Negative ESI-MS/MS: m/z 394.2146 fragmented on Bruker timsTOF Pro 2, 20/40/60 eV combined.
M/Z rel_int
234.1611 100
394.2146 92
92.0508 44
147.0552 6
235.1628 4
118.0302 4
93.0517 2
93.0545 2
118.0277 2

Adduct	[M-H]-
Candidate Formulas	C13H30FN9O2S (-2.1 ppm), C23H29N3O3 (+2.5 ppm), C13H27F2N9O3 (+3.5 ppm), C18H38ClN3S2 (+5.8 ppm); 53 CHNOPSFCl formulas within 10 ppm
Formula	C23H29N3O3
Smiles	CCN(CC)CCNC(=O)c1ccc(NC(=O)C2OCCc3ccccc32)cc1
